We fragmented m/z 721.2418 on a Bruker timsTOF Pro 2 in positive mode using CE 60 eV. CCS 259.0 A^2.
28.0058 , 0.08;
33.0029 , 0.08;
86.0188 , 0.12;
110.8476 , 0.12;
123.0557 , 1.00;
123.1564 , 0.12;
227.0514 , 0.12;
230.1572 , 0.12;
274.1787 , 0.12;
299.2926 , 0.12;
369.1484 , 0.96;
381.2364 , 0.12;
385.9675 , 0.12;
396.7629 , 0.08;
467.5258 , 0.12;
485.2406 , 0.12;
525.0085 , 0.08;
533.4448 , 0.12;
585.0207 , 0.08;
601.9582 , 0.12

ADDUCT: [2M+Na]+
FORMULA: C17H20FN3O2S
FRAGMENTS: 123.0557 C6H7N2O+
SMILES: c1ccc(N2CCC(CNC(=O)c3csc(COC)n3)C2)c(F)c1
